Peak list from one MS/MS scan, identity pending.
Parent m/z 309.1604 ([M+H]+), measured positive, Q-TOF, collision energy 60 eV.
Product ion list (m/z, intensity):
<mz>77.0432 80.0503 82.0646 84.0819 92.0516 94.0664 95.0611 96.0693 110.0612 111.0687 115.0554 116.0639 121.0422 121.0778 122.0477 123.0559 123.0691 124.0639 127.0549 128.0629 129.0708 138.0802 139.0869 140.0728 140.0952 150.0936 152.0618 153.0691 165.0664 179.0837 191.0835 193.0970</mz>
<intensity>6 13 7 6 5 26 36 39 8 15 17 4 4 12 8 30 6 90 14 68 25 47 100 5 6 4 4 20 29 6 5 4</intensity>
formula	C19H20N2O2
name	N-(1,4-dimethyl-6-oxo-1,6-dihydropyridin-3-yl)-2',3'-dihydrospiro[cyclopropane-1,1'-indene]-3-carboxamide
smiles	Cc1cc(=O)n(C)cc1NC(=O)C1CC12CCc1ccccc12
